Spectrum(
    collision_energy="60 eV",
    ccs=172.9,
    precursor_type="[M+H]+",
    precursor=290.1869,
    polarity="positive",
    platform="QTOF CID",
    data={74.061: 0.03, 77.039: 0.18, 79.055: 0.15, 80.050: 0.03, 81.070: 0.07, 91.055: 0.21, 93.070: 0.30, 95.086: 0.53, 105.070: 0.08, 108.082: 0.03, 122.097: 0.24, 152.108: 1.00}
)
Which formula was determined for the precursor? C16H24N3O2+. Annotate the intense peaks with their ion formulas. 152.108 C9H14NO+; 122.097 C8H12N+; 95.086 C7H11+; 93.070 C7H9+; 91.055 C7H7+. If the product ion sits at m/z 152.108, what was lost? C7H10N2O. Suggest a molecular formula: C16H23N3O2. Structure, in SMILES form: C1CCC(c2noc(CN3CC4C5CCC(O5)C4C3)n2)C1.
